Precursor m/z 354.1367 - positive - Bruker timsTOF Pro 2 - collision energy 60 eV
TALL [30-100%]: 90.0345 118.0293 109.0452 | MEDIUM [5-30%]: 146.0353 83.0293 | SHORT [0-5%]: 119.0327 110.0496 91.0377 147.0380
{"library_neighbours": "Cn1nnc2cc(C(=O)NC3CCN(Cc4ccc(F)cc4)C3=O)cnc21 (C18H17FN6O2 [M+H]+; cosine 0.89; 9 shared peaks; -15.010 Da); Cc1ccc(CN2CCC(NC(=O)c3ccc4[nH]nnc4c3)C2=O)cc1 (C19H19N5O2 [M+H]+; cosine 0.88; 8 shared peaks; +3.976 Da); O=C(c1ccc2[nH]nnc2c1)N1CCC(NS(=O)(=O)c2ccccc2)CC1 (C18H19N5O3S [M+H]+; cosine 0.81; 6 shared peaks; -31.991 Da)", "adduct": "[M+H]+", "neutral_mass": "353.1288", "formula": "C18H16FN5O2", "diagnostic_ions": "109.0452 = fluorobenzyl", "groups": "amide; lactam; benzene ring; aryl fluoride", "smiles": "O=C(NC1CCN(Cc2ccc(F)cc2)C1=O)c1ccc2[nH]nnc2c1"}
